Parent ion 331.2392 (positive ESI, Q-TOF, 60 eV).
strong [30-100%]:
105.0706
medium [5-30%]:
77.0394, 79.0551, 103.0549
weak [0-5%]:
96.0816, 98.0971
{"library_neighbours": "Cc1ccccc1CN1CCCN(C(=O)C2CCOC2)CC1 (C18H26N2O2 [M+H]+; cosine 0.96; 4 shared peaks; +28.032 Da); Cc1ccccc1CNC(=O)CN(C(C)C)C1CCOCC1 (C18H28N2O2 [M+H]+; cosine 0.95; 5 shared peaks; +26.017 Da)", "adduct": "[M+H]+", "formula": "C20H30N2O2", "fragments": "105.0706 C8H9+, 103.0549 C8H7+, 79.0551 C6H7+, 77.0394 C6H5+", "smiles": "Cc1ccc(CN2CCC(CNC(=O)C3CCCOC3)CC2)cc1"}
